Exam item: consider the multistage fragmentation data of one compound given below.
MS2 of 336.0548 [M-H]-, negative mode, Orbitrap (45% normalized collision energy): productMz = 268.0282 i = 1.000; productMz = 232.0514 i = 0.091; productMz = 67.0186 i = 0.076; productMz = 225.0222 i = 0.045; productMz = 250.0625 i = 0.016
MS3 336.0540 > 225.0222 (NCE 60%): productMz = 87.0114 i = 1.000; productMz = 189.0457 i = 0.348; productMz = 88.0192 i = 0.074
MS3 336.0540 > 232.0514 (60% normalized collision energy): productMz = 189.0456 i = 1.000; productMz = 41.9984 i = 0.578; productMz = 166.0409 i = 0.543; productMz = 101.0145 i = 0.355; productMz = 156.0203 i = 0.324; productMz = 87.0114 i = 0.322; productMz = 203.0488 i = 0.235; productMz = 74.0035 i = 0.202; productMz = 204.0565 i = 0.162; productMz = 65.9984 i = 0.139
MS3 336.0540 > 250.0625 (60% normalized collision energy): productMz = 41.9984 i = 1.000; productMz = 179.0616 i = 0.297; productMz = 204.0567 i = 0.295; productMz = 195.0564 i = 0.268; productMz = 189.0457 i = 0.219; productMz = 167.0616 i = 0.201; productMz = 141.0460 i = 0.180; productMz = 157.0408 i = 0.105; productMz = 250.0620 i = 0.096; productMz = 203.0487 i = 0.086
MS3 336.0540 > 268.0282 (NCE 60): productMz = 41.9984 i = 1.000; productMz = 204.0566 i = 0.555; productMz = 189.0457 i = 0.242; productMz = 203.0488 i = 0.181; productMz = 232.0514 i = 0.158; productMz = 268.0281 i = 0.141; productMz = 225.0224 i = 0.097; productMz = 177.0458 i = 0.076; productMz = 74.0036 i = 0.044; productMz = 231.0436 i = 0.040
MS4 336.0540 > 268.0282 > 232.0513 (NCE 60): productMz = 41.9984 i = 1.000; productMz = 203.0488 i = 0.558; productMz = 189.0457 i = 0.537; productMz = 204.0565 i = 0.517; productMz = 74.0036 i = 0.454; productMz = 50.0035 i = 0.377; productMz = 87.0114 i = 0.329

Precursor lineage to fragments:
C18H11ClN3O2- -(C5H5NO2)-> C13H6ClN2-
C18H11ClN3O2- -(C4H5ClO)-> C14H6N3O-
C18H11ClN3O2- -(C4H4O)-> C14H7ClN3O- -(ClH)-> C14H6N3O-
Q: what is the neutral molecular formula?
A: C18H12ClN3O2
Q: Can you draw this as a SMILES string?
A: O=C(Nc1ccc(Cl)c(-c2nc3ccccc3[nH]2)c1)c1ccco1
Q: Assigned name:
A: N-[3-(1H-benzimidazol-2-yl)-4-chlorophenyl]-2-furamide
